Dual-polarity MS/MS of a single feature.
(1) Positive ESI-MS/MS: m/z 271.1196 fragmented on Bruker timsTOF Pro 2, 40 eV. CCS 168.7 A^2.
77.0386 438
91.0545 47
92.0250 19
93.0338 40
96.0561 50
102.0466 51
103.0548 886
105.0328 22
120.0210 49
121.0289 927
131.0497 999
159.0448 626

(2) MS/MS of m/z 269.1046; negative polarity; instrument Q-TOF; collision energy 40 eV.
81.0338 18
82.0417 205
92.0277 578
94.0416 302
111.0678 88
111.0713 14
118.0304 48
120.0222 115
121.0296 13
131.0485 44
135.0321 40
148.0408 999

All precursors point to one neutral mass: 270.1123 from 271.1196 as [M+H]+, 270.1119 from 269.1046 as [M-H]-.
1. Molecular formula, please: C14H14N4O2
2. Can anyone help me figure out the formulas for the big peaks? from the [M+H]+ precursor, 159.0448 C10H7O2+, 131.0497 C9H7O+, 121.0289 C7H5O2+, 103.0548 C8H7+, 77.0386 C6H5+
3. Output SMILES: C#CCOc1ccc(C(=O)NCCc2nnc[nH]2)cc1
